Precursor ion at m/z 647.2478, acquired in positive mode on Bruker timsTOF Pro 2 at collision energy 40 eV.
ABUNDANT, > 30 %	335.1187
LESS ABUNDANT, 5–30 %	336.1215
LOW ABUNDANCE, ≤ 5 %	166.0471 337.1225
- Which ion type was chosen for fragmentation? [2M+Na]+
- Calculate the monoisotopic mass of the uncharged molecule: 312.1285
- what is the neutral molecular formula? C15H18F2N2O3
